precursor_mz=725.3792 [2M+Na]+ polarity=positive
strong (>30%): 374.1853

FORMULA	C21H25N3O2
INSTRUMENT	Bruker timsTOF Pro 2
COLLISION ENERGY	40 eV
CCS	275.4
